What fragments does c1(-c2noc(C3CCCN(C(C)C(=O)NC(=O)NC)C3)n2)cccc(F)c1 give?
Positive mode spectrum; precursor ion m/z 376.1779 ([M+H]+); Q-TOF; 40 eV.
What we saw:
<pre>
(82.0656, 0.04) <C5H8N+>
(110.0970, 0.74) <C7H12N+>
(113.0712, 0.03) <C5H9N2O+>
(138.0921, 0.26)
(153.1026, 0.08) <C8H13N2O+>
(163.0673, 0.08) <C9H8FN2+>
(181.0980, 0.13)
(274.1362, 1.00) <C15H17FN3O+>
</pre>
Ion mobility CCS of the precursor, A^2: 197.3
